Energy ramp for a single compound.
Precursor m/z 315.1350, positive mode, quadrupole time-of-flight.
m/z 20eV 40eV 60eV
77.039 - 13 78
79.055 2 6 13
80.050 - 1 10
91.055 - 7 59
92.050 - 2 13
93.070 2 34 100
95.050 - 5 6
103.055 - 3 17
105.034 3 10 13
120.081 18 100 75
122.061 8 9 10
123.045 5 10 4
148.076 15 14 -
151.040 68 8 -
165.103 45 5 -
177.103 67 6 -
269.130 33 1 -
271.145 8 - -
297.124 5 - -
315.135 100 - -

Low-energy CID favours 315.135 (C17H19N2O4+), whereas high-energy CID favours 93.070 (C7H9+).
Q: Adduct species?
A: [M+H]+
Q: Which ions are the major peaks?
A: 269.130 C16H17N2O2+, 177.103 C10H13N2O+, 165.103 C9H13N2O+, 151.040 C8H7O3+, 148.076 C9H10NO+, 120.081 C8H10N+, 105.034 C7H5O+, 103.055 C8H7+
Q: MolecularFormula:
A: C17H18N2O4
Q: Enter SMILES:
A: CC(C)c1cccc(C(=O)N2CCc3occc3C2C(=O)O)n1
Q: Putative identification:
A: 5-[6-(propan-2-yl)pyridine-2-carbonyl]-4H,5H,6H,7H-furo[3,2-c]pyridine-4-carboxylic acid
